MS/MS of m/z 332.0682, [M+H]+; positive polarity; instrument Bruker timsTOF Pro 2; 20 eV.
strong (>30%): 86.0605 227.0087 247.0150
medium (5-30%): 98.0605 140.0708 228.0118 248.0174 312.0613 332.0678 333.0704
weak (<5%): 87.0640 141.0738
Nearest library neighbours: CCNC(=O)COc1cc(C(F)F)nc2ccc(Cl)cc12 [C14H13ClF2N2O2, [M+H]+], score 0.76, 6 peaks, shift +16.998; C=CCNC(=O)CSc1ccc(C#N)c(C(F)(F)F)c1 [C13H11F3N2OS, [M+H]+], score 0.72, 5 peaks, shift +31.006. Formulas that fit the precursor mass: C11H6F5N7 (+1.3 ppm), C13H12F3N3O2S (+2.1 ppm), C13H10ClN7O2 (+7.5 ppm); 81 CHNOPSFCl formulas within 10 ppm. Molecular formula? C13H12F3N3O2S. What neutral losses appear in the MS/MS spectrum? FH (hydrogen fluoride) to 312.0613. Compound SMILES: O=C1CCCN1CCc1nc(-c2cscc2C(F)(F)F)no1.
